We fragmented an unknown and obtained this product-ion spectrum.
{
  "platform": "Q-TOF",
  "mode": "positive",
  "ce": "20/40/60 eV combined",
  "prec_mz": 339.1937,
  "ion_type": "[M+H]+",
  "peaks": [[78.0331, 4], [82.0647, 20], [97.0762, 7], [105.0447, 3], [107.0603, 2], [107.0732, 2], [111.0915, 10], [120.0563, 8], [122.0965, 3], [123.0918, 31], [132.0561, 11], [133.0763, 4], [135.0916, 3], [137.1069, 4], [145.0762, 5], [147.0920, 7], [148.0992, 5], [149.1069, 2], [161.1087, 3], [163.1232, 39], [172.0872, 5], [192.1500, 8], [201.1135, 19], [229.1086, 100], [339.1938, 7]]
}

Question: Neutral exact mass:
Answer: 338.1855
Question: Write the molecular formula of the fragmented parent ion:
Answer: C18H23N6O+
Question: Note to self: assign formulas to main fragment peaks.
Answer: 229.1086 C12H13N4O+; 163.1232 C10H15N2+; 123.0918 C7H11N2+
Question: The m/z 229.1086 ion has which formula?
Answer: C12H13N4O+
Question: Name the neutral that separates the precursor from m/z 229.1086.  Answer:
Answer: C6H10N2
Question: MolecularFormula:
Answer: C18H22N6O
Question: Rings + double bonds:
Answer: 11
Question: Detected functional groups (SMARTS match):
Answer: tertiary amine, pyridine, pyrrolidine, pyrazole
Question: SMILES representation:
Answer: Cc1nn(C)c(C)c1C1CCCN1Cc1nc(-c2cccnc2)no1
